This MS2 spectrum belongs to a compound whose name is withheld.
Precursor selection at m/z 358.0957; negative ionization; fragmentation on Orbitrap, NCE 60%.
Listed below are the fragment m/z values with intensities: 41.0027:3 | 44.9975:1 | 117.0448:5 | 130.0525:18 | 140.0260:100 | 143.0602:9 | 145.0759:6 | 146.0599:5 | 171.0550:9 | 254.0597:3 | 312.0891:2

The [M+HCOO]- assignment implies a neutral mass of 358.0957 - 44.9982 = 313.0975 Da.
Formula: C17H16ClN3O, -2.2 ppm, RDBE 11 (one of 22 candidates at 5 ppm).
Fragment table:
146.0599 C9H8NO-, loss of C9H9ClN2O2
145.0759 C9H9N2-, loss of C9H8ClNO3
143.0602 C9H7N2-, loss of C9H10ClNO3
130.0525 C8H6N2-, loss of C10H11ClNO3
117.0448 C7H5N2-, loss of C11H12ClNO3
The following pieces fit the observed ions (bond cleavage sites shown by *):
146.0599 *CC(=O)Nc1ccc(C)c(*)c1
145.0759 *CCc1ccc2nc[nH]c2c1
143.0602 *CCc1ccc2nc[nH]c2c1
130.0525 *Cc1ccc2nc[nH]c2c1
Record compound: 3-(1H-1,3-BENZODIAZOL-5-YL)-N-(3-CHLORO-4-METHYLPHENYL)PROPANAMIDE [C17H16ClN3O] Cc1ccc(NC(=O)CCc2ccc3nc[nH]c3c2)cc1Cl
